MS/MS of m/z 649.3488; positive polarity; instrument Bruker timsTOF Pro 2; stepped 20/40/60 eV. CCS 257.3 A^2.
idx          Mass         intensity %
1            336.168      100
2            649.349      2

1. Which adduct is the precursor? [2M+Na]+
2. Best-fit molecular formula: C18H23N3O2
3. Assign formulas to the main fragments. 336.168 C18H23N3NaO2+
